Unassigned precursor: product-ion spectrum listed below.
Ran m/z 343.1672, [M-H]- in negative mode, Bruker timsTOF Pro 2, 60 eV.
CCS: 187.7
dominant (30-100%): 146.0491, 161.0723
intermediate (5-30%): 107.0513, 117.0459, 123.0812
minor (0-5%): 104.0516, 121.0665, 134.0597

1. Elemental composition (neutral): C19H24N2O4
2. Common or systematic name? methyl 2-(1-{[(2-methyl-1-oxo-2,3-dihydro-1H-isoindol-4-yl)carbamoyl]methyl}cyclopentyl)acetate
3. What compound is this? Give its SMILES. c1(NC(=O)CC2(CC(=O)OC)CCCC2)cccc2c1CN(C)C2=O
